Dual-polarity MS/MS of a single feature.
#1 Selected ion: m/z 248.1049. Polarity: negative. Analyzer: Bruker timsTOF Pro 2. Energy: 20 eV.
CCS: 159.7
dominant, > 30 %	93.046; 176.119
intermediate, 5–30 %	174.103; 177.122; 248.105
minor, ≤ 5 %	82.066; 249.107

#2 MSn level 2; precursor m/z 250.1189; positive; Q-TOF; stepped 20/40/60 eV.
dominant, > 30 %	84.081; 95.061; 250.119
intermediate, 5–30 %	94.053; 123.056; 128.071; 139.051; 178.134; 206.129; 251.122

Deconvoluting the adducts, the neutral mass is 249.1122 from 248.1049 as [M-H]-; 249.1116 from 250.1189 as [M+H]+.
formula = C12H15N3O3
fragments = from the [M-H]- precursor, 176.119 C10H14N3-; 174.103 C10H12N3-; 93.046 C5H5N2-; 82.066 C5H8N-
smiles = Cc1nccc(C(=O)N2CCCCC2C(=O)O)n1
